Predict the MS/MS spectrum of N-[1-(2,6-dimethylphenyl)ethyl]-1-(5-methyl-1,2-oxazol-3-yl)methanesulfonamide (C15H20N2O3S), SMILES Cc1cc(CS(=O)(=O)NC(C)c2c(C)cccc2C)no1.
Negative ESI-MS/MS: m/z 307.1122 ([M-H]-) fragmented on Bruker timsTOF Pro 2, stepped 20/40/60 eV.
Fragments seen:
307.1124 100 C15H19N2O3S-
243.1503 45
212.0751 35 C10H14NO2S-
201.1398 31
133.1024 22 C10H13-
175.0183 18 C5H7N2O3S-
82.0295 7 C4H4NO-
111.0567 6
105.0706 6 C8H9-
148.1136 4 C10H14N-
63.9622 3 O2S-
130.0671 3 C9H8N-
CCS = 170.5
